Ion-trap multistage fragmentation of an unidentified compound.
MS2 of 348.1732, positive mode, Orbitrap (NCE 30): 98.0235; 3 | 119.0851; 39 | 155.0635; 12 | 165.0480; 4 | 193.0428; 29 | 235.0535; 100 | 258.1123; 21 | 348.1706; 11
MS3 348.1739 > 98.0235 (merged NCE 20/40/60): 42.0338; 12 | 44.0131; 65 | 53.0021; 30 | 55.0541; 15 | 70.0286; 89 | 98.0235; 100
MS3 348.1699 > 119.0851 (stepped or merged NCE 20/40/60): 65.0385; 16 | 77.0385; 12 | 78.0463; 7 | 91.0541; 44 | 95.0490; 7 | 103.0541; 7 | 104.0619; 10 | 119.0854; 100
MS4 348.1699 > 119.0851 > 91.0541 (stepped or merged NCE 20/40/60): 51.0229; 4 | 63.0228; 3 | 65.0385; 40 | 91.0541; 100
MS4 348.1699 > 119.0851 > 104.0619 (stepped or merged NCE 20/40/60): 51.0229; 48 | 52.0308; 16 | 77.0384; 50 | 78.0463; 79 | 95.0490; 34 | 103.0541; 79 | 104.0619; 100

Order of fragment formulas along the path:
C18H26N3O2S+ -(C14H22N2S)-> C4H4NO2+
What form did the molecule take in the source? [M+H]+
Provide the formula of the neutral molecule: C18H25N3O2S
Give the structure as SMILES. CCN1C(=O)C(CC(=O)NC2CCCCCC2)Sc2ncccc21
Assigned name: N-CYCLOHEPTYL-2-{1-ETHYL-2-OXO-1H,2H,3H-PYRIDO[2,3-B][1,4]THIAZIN-3-YL}ACETAMIDE
